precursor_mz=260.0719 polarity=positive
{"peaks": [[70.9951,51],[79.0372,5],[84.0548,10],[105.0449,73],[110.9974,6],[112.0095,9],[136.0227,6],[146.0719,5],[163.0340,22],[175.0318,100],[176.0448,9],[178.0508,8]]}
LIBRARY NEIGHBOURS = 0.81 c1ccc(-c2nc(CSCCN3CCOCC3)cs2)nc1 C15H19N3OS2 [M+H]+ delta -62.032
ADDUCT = [M+H]+
NEUTRAL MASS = 259.0640
FORMULA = C10H9N7S
FRAGMENTS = 175.0318 C9H7N2S+; 163.0340 C8H7N2S+; 112.0095 C4H4N2S+
SMILES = c1ccc(-c2nc(CNc3nnn[nH]3)cs2)nc1
INSTRUMENT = Bruker timsTOF Pro 2
COLLISION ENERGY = 40 eV
CCS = 152.5
